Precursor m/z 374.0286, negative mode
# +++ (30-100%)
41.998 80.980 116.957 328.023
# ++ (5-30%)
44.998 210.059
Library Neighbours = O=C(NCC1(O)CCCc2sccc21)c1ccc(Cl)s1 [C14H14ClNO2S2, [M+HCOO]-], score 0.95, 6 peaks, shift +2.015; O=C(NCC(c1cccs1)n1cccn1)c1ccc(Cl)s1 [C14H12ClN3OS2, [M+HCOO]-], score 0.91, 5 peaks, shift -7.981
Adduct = [M+HCOO]-
Candidate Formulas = C14H16ClNO2S2 (-2.1 ppm), C8H16F4NO2PS2 (+2.4 ppm), C11H11N3O7S (-4.2 ppm); 50 CHNOPSFCl formulas within 5 ppm
Formula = C14H16ClNO2S2
Diagnostic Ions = 41.998 = cyanate
Smiles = O=C(NCCC(CCO)c1cccs1)c1ccc(Cl)s1
Instrument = Orbitrap ID-X, MSn scans merged into one pseudo-MS2
Collision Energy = NCE 15/20/40/60 merged
